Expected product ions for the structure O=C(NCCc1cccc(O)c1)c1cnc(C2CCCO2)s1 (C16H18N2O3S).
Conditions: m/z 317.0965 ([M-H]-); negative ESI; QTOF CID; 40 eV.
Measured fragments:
strong (>30%): 162.0563
medium (5-30%): 154.0331 107.0502 119.0515
Ion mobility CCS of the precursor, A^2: 170.9
